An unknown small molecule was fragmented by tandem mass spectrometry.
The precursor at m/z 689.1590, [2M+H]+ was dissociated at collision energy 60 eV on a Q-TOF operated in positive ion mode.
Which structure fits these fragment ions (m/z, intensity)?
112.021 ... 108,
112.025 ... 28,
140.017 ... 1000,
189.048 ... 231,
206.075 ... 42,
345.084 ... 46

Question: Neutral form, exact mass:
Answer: 344.0766
Question: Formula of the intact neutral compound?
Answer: C16H16N4OS2
Question: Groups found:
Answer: amide; pyridine; thiazole
Question: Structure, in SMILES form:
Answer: CC(NC(=O)CCc1cscn1)c1nc(-c2ccncc2)cs1
